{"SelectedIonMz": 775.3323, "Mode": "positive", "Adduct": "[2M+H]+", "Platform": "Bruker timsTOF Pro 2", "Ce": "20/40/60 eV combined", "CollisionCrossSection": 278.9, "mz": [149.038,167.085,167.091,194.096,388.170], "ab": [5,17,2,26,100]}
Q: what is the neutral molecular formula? C20H25N3O3S. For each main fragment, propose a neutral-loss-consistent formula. 194.096 C6H16N3O2S+, 167.085 C5H15N2O2S+, 149.038 C4H9N2O2S+. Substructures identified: amide; sulfonamide; benzene ring; piperazine. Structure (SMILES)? C1CN(C(=O)Cc2ccc(-c3ccccc3)cc2)CCN1S(=O)(=O)N(C)C.
